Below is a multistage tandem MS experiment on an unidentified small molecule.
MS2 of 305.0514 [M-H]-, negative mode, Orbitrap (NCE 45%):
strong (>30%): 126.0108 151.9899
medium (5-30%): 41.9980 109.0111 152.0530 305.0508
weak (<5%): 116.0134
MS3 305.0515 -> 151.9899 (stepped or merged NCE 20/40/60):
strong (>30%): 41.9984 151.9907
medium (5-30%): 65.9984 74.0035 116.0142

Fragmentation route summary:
C15H14ClN2OS- -(C8H11NS)-> C7H3ClNO-
{"formula": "C15H15ClN2OS", "smiles": "c1(Cl)cccc(NC(=O)N2CCC(c3ccsc3)C2)c1"}
